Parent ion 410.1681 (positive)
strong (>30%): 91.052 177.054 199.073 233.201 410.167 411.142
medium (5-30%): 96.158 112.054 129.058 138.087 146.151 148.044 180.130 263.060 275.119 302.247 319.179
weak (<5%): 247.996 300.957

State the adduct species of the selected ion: [M+H]+. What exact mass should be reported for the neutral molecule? 409.1613. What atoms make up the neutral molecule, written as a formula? C20H22F3N3O3. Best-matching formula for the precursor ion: C20H23F3N3O3+. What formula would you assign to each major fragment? 199.073 C11H10F3+. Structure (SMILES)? O=C(NCC1(c2ccc(C(F)(F)F)cc2)CC1)Nc1cc(C2CCOCC2)on1. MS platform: Bruker timsTOF Pro 2. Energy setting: stepped 20/40/60 eV. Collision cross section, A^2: 261.8.
